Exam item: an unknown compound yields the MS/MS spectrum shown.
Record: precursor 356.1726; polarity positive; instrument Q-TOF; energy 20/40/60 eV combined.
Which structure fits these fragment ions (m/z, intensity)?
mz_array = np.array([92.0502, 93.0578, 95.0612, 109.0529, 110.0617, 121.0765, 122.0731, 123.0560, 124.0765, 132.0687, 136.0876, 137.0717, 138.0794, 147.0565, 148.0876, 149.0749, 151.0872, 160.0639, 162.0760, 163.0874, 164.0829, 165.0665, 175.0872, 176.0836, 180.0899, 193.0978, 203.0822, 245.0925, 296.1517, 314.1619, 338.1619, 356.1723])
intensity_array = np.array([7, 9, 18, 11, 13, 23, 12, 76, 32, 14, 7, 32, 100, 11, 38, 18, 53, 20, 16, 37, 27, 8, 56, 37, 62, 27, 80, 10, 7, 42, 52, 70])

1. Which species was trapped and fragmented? [M+H]+
2. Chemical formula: C18H21N5O3
3. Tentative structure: c1(CNc2cc(OC)ccc2NC(C)=O)cc(-c2cnn(C)c2C)no1
4. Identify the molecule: N-[2-({[3-(1,5-dimethyl-1H-pyrazol-4-yl)-1,2-oxazol-5-yl]methyl}amino)-4-methoxyphenyl]acetamide
